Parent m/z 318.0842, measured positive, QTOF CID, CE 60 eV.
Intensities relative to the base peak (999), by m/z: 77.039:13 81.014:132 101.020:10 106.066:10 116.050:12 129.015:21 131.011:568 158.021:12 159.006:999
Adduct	[M+H]+
Neutral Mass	317.0776
Formula	C16H10F3N3O
Rdbe	12
Name	2,4,6-trifluoro-N-(1-phenyl-1H-pyrazol-5-yl)benzamide
Smiles	n1(-c2ccccc2)nccc1NC(=O)c1c(F)cc(F)cc1F
